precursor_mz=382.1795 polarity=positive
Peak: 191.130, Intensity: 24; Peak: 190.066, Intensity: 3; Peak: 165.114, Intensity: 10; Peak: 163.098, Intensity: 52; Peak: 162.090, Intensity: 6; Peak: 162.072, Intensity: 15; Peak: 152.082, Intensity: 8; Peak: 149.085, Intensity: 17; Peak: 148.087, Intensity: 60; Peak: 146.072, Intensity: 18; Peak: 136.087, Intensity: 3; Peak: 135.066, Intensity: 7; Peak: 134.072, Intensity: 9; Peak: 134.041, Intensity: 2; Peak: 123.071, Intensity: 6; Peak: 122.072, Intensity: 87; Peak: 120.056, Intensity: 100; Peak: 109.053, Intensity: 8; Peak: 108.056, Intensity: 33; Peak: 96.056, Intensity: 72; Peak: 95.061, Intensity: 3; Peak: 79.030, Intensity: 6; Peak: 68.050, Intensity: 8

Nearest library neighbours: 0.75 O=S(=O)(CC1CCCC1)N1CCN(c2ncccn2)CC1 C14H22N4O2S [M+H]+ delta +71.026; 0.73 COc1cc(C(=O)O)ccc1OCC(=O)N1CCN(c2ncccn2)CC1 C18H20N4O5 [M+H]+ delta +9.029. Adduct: [M+H]+. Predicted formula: C19H20FN7O. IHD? 13. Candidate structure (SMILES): CC(C(=O)N1CCN(c2ncccn2)CC1)n1cc(-c2ccccc2F)nn1. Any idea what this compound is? 2-[4-(2-fluorophenyl)-1H-1,2,3-triazol-1-yl]-1-[4-(pyrimidin-2-yl)piperazin-1-yl]propan-1-one. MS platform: Bruker timsTOF Pro 2. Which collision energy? 40 eV. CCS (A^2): 186.8.
